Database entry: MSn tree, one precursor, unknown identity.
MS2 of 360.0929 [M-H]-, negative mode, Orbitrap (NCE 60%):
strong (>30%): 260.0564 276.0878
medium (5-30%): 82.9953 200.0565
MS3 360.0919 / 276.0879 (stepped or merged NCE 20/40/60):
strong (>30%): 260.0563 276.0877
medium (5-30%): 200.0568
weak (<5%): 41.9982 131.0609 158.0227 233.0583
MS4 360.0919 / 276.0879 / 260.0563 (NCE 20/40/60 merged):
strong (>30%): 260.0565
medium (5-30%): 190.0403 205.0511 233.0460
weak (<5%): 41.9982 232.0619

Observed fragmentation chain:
C19H14N5OS-, minus C4H4S gives C15H10N5O-, minus CH4 gives C14H6N5O-
FORMULA	C19H15N5OS
SMILES	Cc1nn(-c2ccccc2)c2nc3c(cc12)C(=O)NC(c1cccs1)N3
